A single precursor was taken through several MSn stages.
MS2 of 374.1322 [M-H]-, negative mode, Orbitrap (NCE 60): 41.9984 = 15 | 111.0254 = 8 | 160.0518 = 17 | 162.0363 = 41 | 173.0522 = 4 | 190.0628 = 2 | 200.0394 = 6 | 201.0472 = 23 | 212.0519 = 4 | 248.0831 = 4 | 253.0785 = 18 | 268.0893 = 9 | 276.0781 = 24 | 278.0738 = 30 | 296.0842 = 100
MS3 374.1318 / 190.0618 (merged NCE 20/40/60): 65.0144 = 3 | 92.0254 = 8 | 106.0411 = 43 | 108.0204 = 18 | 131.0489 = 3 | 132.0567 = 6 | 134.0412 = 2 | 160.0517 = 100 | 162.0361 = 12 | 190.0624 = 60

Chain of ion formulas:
C19H18F2N3O3-, minus C10H10F2O gives C9H8N3O2-
Q: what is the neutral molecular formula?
C19H19F2N3O3
2D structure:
C1Cc2nc(CNC(=O)C3(c4c(F)cccc4F)CCC3)[nH]c(=O)c2CO1
